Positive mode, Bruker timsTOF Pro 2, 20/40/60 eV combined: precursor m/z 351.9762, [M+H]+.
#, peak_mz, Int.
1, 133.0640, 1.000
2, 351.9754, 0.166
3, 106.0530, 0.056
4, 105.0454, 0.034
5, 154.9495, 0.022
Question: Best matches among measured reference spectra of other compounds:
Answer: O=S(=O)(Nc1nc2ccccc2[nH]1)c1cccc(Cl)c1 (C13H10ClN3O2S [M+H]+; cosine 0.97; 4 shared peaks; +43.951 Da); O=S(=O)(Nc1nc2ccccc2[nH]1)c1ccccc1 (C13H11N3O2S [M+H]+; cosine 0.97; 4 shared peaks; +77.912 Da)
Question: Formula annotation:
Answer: C13H10BrN3O2S
Question: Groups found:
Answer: sulfonamide, benzene ring, imidazole, aryl bromide
Question: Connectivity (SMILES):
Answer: O=S(=O)(Nc1nc2ccccc2[nH]1)c1ccccc1Br
